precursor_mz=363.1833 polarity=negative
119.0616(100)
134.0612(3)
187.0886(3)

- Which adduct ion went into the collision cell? [M-H]-
- Which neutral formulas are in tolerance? C21H24N4O2 (+1.8 ppm), C18H28ClF3N2 (+3.5 ppm), C13H29ClN8S (-5.1 ppm); 50 CHNOPSFCl formulas within 10 ppm
- What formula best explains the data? C21H24N4O2
- What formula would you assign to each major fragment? 187.0886 C11H11N2O-, 134.0612 C8H8NO-, 119.0616 C7H7N2-
- Predicted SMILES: Cc1ccc(C(=O)N2CCC(NC(=O)c3cnc(C4CC4)nc3)CC2)cc1
- Instrument: Bruker timsTOF Pro 2
- Energy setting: 40 eV
- Collision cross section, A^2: 203.8
